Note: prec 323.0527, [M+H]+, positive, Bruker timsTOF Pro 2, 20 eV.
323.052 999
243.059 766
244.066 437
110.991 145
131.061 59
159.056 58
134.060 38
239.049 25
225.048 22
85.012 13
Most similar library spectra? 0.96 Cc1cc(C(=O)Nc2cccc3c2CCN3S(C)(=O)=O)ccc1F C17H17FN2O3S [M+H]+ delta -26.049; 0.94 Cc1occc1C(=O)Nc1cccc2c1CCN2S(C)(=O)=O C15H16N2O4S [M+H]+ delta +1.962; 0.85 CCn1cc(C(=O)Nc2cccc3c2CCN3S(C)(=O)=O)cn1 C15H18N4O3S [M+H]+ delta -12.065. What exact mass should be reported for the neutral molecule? 322.0446. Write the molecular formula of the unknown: C14H14N2O3S2. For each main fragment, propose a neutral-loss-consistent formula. 244.066 C13H12N2OS+; 243.059 C13H11N2OS+; 110.991 C5H3OS+. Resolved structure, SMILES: CS(=O)(=O)N1CCc2c(NC(=O)c3ccsc3)cccc21.
